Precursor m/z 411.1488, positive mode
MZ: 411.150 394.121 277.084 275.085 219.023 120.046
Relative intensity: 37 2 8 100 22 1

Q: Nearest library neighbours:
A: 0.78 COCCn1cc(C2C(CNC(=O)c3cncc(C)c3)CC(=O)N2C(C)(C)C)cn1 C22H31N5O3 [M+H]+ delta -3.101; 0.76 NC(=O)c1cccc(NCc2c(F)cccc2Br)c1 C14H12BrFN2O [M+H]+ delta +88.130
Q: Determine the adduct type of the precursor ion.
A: [M+H]+
Q: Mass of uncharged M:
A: 410.1413
Q: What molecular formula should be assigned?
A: C21H22N4O3S
Q: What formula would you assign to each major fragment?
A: 275.085 C14H15N2O2S+
Q: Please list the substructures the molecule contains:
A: amide; thioether; benzene ring; pyrimidine
Q: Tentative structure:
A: n1(CC(C)C)c(SCC(=O)Nc2ccc(C(N)=O)cc2)nc2ccccc2c1=O
Q: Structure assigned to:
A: 4-(2-{[3-(2-methylpropyl)-4-oxo-3,4-dihydroquinazolin-2-yl]sulfanyl}acetamido)benzamide
Q: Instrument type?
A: Bruker timsTOF Pro 2
Q: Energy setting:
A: 20 eV
Q: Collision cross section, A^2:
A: 206.1
